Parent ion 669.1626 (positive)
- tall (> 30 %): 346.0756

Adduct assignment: [2M+Na]+
Top-ranked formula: C12H21NO5S2
Formula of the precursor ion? C24H42N2NaO10S4+
Which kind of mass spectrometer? Bruker timsTOF Pro 2
Energy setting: 20 eV
Collision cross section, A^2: 235.1
